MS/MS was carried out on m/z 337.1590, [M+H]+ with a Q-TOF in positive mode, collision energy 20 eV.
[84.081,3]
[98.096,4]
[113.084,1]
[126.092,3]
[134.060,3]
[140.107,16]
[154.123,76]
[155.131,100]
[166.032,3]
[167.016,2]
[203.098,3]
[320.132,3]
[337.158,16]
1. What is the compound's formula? C17H24N2O3S
2. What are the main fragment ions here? 155.131 C9H17NO+, 154.123 C9H16NO+, 140.107 C8H14NO+
3. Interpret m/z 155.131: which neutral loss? C8H8NO2S
4. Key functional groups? amide, benzene ring
5. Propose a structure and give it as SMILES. CC(C(=O)N1CCCCCC1)S(=O)Cc1cccc(C(N)=O)c1
